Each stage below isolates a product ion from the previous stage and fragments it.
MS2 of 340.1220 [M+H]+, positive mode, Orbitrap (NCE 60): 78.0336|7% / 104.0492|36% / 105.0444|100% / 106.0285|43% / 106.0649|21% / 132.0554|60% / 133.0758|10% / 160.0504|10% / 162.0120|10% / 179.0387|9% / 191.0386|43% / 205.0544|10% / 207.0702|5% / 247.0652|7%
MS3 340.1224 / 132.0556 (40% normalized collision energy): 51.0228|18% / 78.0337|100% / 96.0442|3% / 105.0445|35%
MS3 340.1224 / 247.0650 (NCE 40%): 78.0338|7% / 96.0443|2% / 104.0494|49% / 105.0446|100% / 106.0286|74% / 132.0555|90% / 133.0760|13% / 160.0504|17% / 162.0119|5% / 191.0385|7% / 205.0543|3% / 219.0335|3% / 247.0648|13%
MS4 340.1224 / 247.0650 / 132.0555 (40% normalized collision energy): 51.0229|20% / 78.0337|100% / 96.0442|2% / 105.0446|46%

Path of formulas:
C17H18N5OS+, minus C6H7N gives C11H11N4OS+
Q: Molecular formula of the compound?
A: C17H17N5OS
Q: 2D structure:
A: CCn1c(SCC(=O)Nc2ccccc2)nnc1-c1cccnc1
